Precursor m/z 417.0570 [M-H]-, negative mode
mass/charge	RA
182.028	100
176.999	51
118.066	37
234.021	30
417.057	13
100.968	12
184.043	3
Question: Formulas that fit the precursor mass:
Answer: C11H15Cl2F3N8O2 (-1.0 ppm), C18H21F2O3PS2 (+1.2 ppm), C17H17F3N2O3S2 (+2.4 ppm), C14H11ClN10O4 (-2.5 ppm); 295 CHNOPSFCl formulas within 10 ppm
Question: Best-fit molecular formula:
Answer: C17H17F3N2O3S2
Question: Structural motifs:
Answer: amide; sulfonamide; thioether; benzene ring; trifluoromethyl
Question: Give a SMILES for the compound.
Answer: CC(c1ccc(S(N)(=O)=O)cc1)N(C)C(=O)c1ccc(SC(F)(F)F)cc1
Question: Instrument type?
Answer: Bruker timsTOF Pro 2
Question: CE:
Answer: 40 eV
Question: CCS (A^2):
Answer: 204.4
